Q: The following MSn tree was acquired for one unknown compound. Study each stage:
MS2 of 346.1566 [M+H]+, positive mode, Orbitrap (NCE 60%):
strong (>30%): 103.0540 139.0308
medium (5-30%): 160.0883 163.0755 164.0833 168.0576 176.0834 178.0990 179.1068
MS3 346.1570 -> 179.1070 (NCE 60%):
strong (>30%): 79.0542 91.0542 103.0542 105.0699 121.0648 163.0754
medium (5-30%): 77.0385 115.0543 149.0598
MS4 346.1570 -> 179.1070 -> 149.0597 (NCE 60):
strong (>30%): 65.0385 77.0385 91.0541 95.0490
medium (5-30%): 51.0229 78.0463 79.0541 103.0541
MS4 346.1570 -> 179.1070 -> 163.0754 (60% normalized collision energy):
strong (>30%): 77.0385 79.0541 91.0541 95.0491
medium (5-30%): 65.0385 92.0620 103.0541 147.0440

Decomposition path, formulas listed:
C20H25ClNO2+ -(C9H10ClN)-> C11H15O2+ -(C2H6)-> C9H9O2+
C20H25ClNO2+ -(C9H10ClN)-> C11H15O2+ -(CH4)-> C10H11O2+
{"formula": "C20H24ClNO2", "smiles": "COc1cc2c(cc1OC)C(C)N(CCc1ccc(Cl)cc1)CC2"}
